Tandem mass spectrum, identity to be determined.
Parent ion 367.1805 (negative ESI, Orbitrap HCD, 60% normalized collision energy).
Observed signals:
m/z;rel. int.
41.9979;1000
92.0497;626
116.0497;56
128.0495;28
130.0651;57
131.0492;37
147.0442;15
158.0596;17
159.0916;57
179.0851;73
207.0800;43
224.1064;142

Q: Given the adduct [M-H]-, what is the neutral mass? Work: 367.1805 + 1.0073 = 368.1878 Da.
There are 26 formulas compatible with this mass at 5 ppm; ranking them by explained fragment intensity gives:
C25H24N2O -3.0 ppm, 99%
C15H22F2N8O -1.9 ppm, 97%
C17H28N4O3S -1.2 ppm, 88%
Parsimony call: C25H24N2O (-3.0 ppm, RDBE 15) beats C15H22F2N8O, which covers the fragments equally but needs more heteroatom kinds.
Reading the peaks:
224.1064 C15H14NO-, loss of C10H9N
207.0800 C15H11O-, loss of C10H12N2
179.0851 C14H11-, loss of C11H12N2O
159.0916 C10H11N2-, loss of C15H12O
130.0651 C9H8N-, loss of C16H15NO
116.0497 C8H6N-, loss of C17H17NO
41.9979 CNO-, loss of C24H23N; cyanate
Which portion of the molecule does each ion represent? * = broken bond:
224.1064 *NC(=O)CC(c1ccccc1)c1ccccc1
207.0800 *C(=O)CC(c1ccccc1)c1ccccc1
179.0851 *CC(c1ccccc1)c1ccccc1
159.0916 *NCCc1c[nH]c2ccccc12
Compound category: Benzenoids > Benzene and substituted derivatives > Diphenylmethanes
Record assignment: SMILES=c12ccccc1[nH]cc2CCNC(=O)CC(c1ccccc1)c1ccccc1; formula=C25H24N2O
